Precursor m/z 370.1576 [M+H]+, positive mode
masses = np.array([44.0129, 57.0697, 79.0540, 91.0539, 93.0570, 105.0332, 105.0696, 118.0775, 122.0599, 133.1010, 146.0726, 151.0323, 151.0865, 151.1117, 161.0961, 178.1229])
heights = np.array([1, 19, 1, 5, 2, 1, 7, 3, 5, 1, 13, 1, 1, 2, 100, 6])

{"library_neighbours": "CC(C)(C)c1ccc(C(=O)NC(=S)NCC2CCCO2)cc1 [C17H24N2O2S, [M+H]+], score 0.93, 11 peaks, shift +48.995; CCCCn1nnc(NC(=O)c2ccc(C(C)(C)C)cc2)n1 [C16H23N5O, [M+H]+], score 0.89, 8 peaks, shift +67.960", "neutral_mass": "369.1511", "candidate_formulas": "C15H24ClN7S (+0.2 ppm), C12H19N9O5 (-1.6 ppm), C20H23N3O2S (-2.1 ppm), C14H22F3N3O5 (-2.3 ppm), C18H17F2N7 (-2.8 ppm); 39 CHNOPSFCl formulas within 5 ppm", "formula": "C20H23N3O2S", "fragments": "161.0961 C11H13O+, 146.0726 C10H10O+, 57.0697 C4H9+", "rdbe": "11", "class": "Benzenoids > Benzene and substituted derivatives > N-phenylthioureas", "smiles": "CC(=O)Nc1ccc(NC(=S)NC(=O)c2ccc(C(C)(C)C)cc2)cc1", "name": "Tenovin-1", "instrument": "Orbitrap ID-X", "collision_energy": "NCE 60%"}
